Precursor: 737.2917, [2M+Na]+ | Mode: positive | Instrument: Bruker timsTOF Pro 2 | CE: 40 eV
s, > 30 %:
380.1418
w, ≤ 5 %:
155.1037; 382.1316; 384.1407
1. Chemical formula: C19H23N3O2S
2. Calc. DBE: 10
